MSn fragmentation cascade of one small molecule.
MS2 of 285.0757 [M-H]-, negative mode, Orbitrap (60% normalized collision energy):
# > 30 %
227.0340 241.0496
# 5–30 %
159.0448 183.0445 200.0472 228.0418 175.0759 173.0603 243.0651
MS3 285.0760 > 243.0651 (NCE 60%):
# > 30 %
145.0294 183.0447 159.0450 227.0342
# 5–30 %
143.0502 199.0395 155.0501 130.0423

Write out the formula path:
C16H13O5- -(C2H2O)-> C14H11O4-
Formula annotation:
C16H14O5
What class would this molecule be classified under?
Phenylpropanoids and polyketides > Neoflavonoids > Neoflavans
Top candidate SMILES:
COc1ccc(C2CC(=O)Oc3cc(O)cc(O)c32)cc1
What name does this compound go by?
(4R)-5,7-dihydroxy-4-(4-methoxyphenyl)-3,4-dihydro-2H-1-benzopyran-2-one
Which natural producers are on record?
Persicaria perfoliata
